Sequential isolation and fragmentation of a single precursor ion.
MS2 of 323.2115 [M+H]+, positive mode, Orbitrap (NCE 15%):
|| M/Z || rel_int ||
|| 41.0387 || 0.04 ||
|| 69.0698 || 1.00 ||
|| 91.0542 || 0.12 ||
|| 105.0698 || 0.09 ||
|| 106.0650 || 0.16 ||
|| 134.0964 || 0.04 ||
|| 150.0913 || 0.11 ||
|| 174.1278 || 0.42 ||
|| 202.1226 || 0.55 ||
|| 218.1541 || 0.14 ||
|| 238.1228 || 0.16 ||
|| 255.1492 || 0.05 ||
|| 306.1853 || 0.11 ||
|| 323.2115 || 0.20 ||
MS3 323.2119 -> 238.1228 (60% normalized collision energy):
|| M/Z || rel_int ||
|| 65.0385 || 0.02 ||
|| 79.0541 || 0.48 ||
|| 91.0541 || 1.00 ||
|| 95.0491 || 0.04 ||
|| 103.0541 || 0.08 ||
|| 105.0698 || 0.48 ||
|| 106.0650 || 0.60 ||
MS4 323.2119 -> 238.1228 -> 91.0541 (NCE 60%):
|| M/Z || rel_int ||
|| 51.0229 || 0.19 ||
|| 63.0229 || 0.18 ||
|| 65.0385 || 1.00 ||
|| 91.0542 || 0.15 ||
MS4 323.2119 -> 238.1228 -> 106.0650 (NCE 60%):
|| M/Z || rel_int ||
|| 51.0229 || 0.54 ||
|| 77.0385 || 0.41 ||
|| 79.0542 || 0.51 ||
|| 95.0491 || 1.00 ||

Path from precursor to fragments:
C21H27N2O+ -(C5H11N)-> C16H16NO+ -(C9H9NO)-> C7H7+
C21H27N2O+ -(C5H11N)-> C16H16NO+ -(C9H8O)-> C7H8N+
Molecular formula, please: C21H26N2O. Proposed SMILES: CC(C1CC1)N(Cc1ccccc1)C(=O)CC(N)c1ccccc1.
